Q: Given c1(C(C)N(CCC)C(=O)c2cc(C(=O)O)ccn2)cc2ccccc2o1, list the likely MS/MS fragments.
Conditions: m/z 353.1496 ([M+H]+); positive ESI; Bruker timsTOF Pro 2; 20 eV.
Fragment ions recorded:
#Mass	intensity	Annotation
124.039	136	C6H6NO2+
166.065	292	C12H8N+
202.123	249	C13H16NO+
209.092	223	C10H13N2O3+
307.144	541	C19H19N2O2+
335.140	274	C20H19N2O3+
353.150	999	C20H21N2O4+
Collision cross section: 179.6
